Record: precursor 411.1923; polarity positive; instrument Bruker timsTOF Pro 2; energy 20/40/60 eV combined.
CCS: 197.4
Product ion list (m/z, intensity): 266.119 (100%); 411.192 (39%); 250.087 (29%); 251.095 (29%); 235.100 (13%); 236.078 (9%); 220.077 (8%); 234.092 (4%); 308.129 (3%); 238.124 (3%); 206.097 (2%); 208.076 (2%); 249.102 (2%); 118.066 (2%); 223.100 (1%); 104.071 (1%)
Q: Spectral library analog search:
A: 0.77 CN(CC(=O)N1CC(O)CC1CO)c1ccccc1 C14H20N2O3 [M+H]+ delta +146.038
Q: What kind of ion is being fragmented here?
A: [M+H]+
Q: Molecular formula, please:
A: C23H26N2O5
Q: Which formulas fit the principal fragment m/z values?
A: 308.129 C19H18NO3+, 266.119 C17H16NO2+, 250.087 C16H12NO2+, 234.092 C16H12NO+, 220.077 C15H10NO+
Q: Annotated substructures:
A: amide; alcohol; methoxy; benzene ring; indole
Q: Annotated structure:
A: COc1ccc(-c2[nH]c3ccccc3c2CCC(=O)NC2COCC2O)c(OC)c1
Q: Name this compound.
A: rac-3-[2-(2,4-dimethoxyphenyl)-1H-indol-3-yl]-N-[(3R,4R)-4-hydroxyoxolan-3-yl]propanamide
